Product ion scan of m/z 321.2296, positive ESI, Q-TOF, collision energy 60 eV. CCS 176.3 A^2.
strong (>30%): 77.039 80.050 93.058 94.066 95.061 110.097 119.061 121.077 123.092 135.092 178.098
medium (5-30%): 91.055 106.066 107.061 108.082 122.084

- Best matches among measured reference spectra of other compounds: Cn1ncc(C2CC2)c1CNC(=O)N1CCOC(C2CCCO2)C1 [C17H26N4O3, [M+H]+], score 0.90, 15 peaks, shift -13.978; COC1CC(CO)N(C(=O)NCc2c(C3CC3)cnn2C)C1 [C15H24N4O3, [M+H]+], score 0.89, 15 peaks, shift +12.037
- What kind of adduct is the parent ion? [M+H]+
- Formula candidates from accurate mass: C14H29FN4O3 (-0.1 ppm), C16H33ClN2O2 (-2.3 ppm), C17H28N4O2 (+3.4 ppm), C14H32N4O2S (-7.1 ppm), C10H25FN10O (+8.2 ppm); 12 CHNOPSFCl formulas within 10 ppm
- Provide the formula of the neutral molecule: C17H28N4O2
- 2D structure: COCC1CCCCN(C(=O)NCc2c(C3CC3)cnn2C)C1
